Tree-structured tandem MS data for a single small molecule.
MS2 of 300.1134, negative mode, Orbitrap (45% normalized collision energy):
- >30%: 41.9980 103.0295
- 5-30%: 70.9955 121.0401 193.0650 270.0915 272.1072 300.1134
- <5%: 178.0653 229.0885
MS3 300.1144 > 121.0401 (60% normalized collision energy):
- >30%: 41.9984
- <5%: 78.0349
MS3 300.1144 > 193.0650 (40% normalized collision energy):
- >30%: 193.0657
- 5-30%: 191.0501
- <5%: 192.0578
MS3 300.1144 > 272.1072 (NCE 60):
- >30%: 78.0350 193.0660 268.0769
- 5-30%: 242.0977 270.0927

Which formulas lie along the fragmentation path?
C19H14N3O- -(C13H9N)-> C6H5N2O-
C19H14N3O- -(N2)-> C19H14NO-
- Ion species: [M-H]-
- Which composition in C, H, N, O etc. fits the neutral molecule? C19H15N3O
- Structure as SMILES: O=C(NN=Cc1ccc2c3c(cccc13)CC2)c1cccnc1
